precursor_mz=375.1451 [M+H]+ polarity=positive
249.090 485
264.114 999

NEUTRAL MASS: 374.1379
FORMULA: C21H18N4O3
SMILES: COc1ccc2c(n1)c(CCNC(=O)c1ccco1)c1n2Cc2cccnc2-1
NAME: nmdpef
INSTRUMENT: Orbitrap ID-X
COLLISION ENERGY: NCE 45%
